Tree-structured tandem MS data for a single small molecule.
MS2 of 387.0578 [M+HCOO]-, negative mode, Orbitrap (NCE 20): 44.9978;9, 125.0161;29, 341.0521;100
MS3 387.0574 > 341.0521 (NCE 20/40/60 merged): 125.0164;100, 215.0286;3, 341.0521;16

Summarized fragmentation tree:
C19H16ClN2O3S- -(CH2O2)-> C18H14ClN2OS-
{"formula": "C18H15ClN2OS", "smiles": "Cc1nc(-c2cccc(NC(=O)Cc3ccc(Cl)cc3)c2)cs1"}
